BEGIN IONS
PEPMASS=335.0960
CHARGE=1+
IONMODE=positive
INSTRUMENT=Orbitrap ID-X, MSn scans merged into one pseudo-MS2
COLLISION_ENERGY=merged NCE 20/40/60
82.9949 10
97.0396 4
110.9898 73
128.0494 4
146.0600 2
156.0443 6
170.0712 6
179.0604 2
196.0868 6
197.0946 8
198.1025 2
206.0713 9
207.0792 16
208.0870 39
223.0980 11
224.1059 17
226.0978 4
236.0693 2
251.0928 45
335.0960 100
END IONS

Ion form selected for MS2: [M+H]+. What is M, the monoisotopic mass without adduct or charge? 334.0888. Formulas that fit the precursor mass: C10H10N10O4 (+0.2 ppm), C18H14N4OS (-0.3 ppm), C8H23N4O4PS2 (-3.3 ppm); 43 CHNOPSFCl formulas within 5 ppm. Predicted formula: C18H14N4OS. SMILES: Cc1c(-c2cccc(NC(=O)c3cccs3)c2)nc2ncccn12.
